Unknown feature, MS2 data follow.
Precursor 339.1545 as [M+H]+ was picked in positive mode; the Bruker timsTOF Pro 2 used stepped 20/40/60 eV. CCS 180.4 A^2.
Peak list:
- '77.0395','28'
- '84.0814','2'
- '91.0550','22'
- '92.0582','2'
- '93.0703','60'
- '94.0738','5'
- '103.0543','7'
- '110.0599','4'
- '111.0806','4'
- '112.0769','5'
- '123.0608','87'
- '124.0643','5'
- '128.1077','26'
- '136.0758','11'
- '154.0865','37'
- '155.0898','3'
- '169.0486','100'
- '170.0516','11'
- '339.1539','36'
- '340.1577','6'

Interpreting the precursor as [M+H]+ gives M = 339.1545 - 1.0073, i.e. 338.1472 Da.
Formula: C17H23FN2O2S, +2.4 ppm, RDBE 7 (one of 53 candidates at 10 ppm).
Annotated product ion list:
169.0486 C9H10FS+, loss of C8H14N2O2
154.0865 C8H12NO2+, loss of C9H12FNS
136.0758 C8H10NO+, loss of C9H14FNOS
128.1077 C7H14NO+, loss of C10H10FNOS
123.0608 C8H8F+, loss of C9H16N2O2S
112.0769 C6H10NO+, loss of C11H14FNOS
110.0599 C6H8NO+, loss of C11H16FNOS
103.0543 C8H7+, loss of C9H17FN2O2S
93.0703 C7H9+, loss of C10H15FN2O2S
Candidate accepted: CSCc1cc(F)ccc1CNC(=O)N1C2CCC1CC(O)C2, C17H23FN2O2S.
